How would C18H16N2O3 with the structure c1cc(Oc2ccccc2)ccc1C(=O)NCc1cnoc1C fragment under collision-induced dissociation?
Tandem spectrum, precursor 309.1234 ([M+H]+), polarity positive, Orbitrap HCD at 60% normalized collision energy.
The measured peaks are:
mz	Abund	label
43.018	0.10	C2H3O+
54.034	0.30	C3H4N+
65.039	0.04	C5H5+
81.033	0.06	C5H5O+
96.044	0.08	C5H6NO+
115.054	0.11
141.070	0.67	C11H9+
145.076	0.07
153.070	0.08	C12H9+
169.065	0.04	C12H9O+
197.060	1.00	C13H9O2+
